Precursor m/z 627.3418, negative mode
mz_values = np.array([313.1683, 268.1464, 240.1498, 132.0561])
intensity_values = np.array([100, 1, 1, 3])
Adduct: [2M-H]-
Neutral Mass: 314.1743
Formula: C17H22N4O2
Precursor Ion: C34H43N8O4-
Fragments: 313.1683 C17H21N4O2-
Name: (2R,5S)-5-[1-(1H-1,3-benzodiazol-2-yl)piperidin-4-yl]oxolane-2-carboxamide
Smiles: NC(=O)C1CCC(C2CCN(c3nc4ccccc4[nH]3)CC2)O1
Instrument: Bruker timsTOF Pro 2
Collision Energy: 20/40/60 eV combined
Ccs: 250.2
